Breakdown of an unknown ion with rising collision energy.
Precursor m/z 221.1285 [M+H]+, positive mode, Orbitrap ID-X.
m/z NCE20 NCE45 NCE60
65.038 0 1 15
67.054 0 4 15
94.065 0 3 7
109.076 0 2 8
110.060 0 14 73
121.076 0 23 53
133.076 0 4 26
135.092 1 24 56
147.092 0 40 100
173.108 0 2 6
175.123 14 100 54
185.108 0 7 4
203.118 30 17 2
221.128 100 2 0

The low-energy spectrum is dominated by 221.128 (C12H17N2O2+), the high-energy spectrum by 147.092 (C9H11N2+).
Empirical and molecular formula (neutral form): C12H16N2O2. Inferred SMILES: Cc1ccc(N2CCCC(C(=O)O)C2)nc1. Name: 1-(5-METHYLPYRIDIN-2-YL)PIPERIDINE-3-CARBOXYLIC ACID.
